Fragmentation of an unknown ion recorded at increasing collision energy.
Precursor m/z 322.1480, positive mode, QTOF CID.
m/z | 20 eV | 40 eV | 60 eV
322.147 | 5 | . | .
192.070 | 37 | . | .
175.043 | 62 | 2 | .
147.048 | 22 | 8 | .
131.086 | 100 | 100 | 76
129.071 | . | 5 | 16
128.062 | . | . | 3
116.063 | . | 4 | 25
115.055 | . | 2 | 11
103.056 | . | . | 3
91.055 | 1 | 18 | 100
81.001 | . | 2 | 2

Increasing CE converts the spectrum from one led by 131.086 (C10H11+) to one led by 91.055 (C7H7+).
{"adduct": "[M+H]+", "formula": "C17H23NO3S", "smiles": "CC1CC(NC(=O)CC2(CS(C)(=O)=O)CC2)c2ccccc21"}
